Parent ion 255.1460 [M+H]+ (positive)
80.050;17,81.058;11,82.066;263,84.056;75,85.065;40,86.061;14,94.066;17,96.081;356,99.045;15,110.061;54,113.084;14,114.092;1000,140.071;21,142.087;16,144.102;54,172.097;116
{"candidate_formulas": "C11H18N4O3 (+3.3 ppm), C10H23ClN2O3 (-3.9 ppm), C11H18F4N2 (-7.4 ppm); 10 CHNOPSFCl formulas within 10 ppm", "formula": "C11H18N4O3", "fragments": "172.097 C8H14NO3+, 114.092 C6H12NO+, 96.081 C6H10N+, 84.056 C3H6N3+, 82.066 C5H8N+", "smiles": "COCC1(C(=O)O)CCCN1Cc1cnnn1C", "instrument": "Bruker timsTOF Pro 2", "collision_energy": "40 eV", "ccs": "153.3"}
